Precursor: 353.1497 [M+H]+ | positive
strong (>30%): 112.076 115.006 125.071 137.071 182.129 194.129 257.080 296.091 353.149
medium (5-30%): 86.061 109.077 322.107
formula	C15H21ClN6O2
smiles	CN1CCOC(CNC(=O)Cn2cc(Cl)cn2)C1c1ccnn1C
instrument	Bruker timsTOF Pro 2
collision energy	stepped 20/40/60 eV
ccs	178.7
